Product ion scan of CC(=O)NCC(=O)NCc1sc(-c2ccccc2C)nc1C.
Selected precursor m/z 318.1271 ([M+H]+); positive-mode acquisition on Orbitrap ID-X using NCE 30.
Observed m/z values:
strong (>30%): 202.068 [C12H12NS+]
medium (5-30%): 161.042 190.068 [C11H12NS+]
weak (<5%): 100.039 [C4H6NO2+]
